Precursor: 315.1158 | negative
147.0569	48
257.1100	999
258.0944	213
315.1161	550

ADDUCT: [M-H]-
CANDIDATE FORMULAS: C11H23Cl2FN4O (-0.7 ppm), C17H17FN2O3 (+2.4 ppm), C13H21F4O2P (+4.9 ppm), C11H18FN6O2P (+5.7 ppm); 54 CHNOPSFCl formulas within 10 ppm
FORMULA: C17H17FN2O3
PRECURSOR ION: C17H16FN2O3-
FRAGMENTS: 258.0944 C15H13FNO2-, 257.1100 C15H14FN2O-
SMILES: Cc1cc(C(=O)NCc2cccc(OCC(N)=O)c2)ccc1F
NAME: N-{[3-(carbamoylmethoxy)phenyl]methyl}-4-fluoro-3-methylbenzamide
INSTRUMENT: Bruker timsTOF Pro 2
COLLISION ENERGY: 20 eV
CCS: 174.5
